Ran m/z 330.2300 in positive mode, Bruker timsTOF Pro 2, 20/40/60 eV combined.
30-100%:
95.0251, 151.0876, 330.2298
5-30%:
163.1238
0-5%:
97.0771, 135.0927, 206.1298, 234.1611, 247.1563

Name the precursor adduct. [M+H]+. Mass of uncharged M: 329.2216. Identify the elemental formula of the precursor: C18H28N5O+. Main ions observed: 163.1238 C10H15N2+; 151.0876 C8H11N2O+; 97.0771 C5H9N2+; 95.0251 C4H3N2O+. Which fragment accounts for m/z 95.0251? C4H3N2O+. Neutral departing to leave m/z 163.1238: C8H13N3O. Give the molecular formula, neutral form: C18H27N5O. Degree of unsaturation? 8. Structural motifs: amide; piperidine; imidazole; pyrazole. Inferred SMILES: CCn1ccnc1C1CCCCN1C(=O)c1cnn(CC(C)C)c1.
